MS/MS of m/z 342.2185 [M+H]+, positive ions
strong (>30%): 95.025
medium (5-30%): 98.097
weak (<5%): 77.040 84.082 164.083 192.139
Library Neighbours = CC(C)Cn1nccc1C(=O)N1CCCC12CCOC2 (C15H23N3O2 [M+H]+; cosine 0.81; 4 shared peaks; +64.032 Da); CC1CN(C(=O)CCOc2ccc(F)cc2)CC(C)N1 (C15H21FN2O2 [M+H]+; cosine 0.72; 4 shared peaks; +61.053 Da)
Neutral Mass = 341.2103
Candidate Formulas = C14H33Cl2N5 (-0.2 ppm), C17H28FN3O3 (-0.7 ppm), C11H29FN7O2P (+2.3 ppm), C20H27N3O2 (+2.6 ppm), C13H24FN9O (+7.1 ppm); 29 CHNOPSFCl formulas within 10 ppm
Formula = C20H27N3O2
Fragments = 98.097 C6H12N+, 95.025 C4H3N2O+
Rdbe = 9
Smiles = CC(C)(C)n1cc(C(=O)N2CCC(COc3ccccc3)CC2)cn1
Instrument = Bruker timsTOF Pro 2
Collision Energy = 60 eV
Ccs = 193.4
